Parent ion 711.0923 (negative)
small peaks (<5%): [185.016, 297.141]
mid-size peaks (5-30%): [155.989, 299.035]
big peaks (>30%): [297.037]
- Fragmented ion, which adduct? [2M-H]-
- Neutral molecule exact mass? 356.0501
- What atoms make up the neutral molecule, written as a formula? C14H16N2O5S2
- Calculated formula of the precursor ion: C28H31N4O10S4-
- rdbe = 8
- Groups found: carboxylic acid; sulfonamide; benzene ring; thiazole
- Elucidated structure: Cc1ncsc1CN(C)S(=O)(=O)c1ccc(OCC(=O)O)cc1
- Instrument: Bruker timsTOF Pro 2
- Collision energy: 60 eV
- CCS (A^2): 243.9
